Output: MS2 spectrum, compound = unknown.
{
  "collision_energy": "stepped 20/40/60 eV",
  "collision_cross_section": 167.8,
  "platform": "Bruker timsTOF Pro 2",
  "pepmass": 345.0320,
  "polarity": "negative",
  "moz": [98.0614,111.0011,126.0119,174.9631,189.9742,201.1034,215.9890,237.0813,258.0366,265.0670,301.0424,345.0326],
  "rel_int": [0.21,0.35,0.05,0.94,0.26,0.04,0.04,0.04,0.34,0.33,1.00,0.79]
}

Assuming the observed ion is [M-H]-, M is 345.0320 + 1.0073 = 346.0393 Da.
Of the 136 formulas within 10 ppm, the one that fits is C13H15ClN2O5S (+0.7 ppm, RDBE 7).
Product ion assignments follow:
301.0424 C12H14ClN2O3S-, loss of carbon dioxide (CO2)
265.0670 C12H13N2O3S-, loss of CHClO2
258.0366 C11H13ClNO2S-, loss of C2HNO3
189.9742 C6H5ClNO2S-, loss of C7H9NO3
174.9631 C6H4ClO2S-, loss of C7H10N2O3
111.0011 C6H4Cl-, loss of C7H10N2O5S
98.0614 C5H8NO-, loss of C8H6ClNO4S
Each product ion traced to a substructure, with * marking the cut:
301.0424 *c1ccc(S(=O)(=O)N2CCCC(C(N)=O)C2)c(Cl)c1
265.0670 *c1ccc(S(=O)(=O)N2CCCC(C(N)=O)C2)c(*)c1
258.0366 *c1ccc(S(=O)(=O)N2CCCC(*)C2)c(Cl)c1
174.9631 *c1ccc(S(*)(=O)=O)c(Cl)c1
Name: 4-[(3-carbamoylpiperidin-1-yl)sulfonyl]-3-chlorobenzoic acid; Formula: C13H15ClN2O5S; SMILES: C(N)(=O)C1CCCN(S(=O)(=O)c2ccc(C(=O)O)cc2Cl)C1
